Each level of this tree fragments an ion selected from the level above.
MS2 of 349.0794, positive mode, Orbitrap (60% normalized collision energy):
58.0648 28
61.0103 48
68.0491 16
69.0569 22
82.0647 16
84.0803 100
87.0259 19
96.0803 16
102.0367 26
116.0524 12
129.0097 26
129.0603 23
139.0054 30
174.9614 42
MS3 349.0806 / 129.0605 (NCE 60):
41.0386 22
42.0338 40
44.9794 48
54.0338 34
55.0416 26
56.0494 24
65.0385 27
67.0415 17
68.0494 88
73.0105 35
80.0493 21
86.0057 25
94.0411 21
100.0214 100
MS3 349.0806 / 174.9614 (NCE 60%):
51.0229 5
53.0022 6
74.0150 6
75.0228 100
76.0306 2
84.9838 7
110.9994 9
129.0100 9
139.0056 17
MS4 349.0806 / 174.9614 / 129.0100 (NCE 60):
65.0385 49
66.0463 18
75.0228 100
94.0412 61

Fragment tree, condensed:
C14H22ClN2O2S2+, minus C8H11ClNO2S gives C6H11NS+
C14H22ClN2O2S2+, minus C8H18N2S gives C6H4ClO2S+
- Name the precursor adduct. [M+H]+
- Provide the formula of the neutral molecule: C14H21ClN2O2S2
- Write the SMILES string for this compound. CN(C)CC1CSCCCN1S(=O)(=O)c1cccc(Cl)c1
